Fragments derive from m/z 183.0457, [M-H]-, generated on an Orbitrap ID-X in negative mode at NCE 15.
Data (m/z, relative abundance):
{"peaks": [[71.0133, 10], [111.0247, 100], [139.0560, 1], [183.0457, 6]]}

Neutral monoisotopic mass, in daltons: 184.0536. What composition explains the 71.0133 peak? C3H3O2-. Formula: C9H9FO3. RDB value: 5. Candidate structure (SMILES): CC(Oc1cccc(F)c1)C(=O)O. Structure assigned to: 2-(3-fluorophenoxy)propanoic acid.
